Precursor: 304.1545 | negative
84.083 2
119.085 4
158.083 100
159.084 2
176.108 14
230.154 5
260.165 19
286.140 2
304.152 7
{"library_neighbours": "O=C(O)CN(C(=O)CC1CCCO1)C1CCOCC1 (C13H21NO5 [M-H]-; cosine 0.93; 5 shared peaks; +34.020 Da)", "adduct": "[M-H]-", "candidate_formulas": "C12H24ClN5O2 (-0.2 ppm), C10H20FN7O3 (+2.0 ppm), C17H23NO4 (-3.1 ppm), C10H23N7O2S (-5.3 ppm), C18H19N5 (-7.4 ppm); 18 CHNOPSFCl formulas within 10 ppm", "formula": "C17H23NO4", "fragments": "260.165 C16H22NO2-, 230.154 C15H20NO-, 176.108 C11H14NO-, 158.083 C7H12NO3-, 119.085 C9H11-", "smiles": "Cc1cccc(C(C)C(=O)N(CC(=O)O)C2CCOCC2)c1", "instrument": "Bruker timsTOF Pro 2", "collision_energy": "20 eV", "ccs": "180.9"}
